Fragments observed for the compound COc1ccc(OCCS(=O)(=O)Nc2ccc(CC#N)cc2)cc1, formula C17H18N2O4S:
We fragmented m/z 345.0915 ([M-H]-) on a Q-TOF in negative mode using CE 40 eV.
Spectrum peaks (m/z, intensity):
S (over 30%): 108.022 [C6H4O2-]
M (5 to 30%): 123.045 [C7H7O2-] 130.054 [C8H6N2-] 157.078
CCS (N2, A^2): 182.6
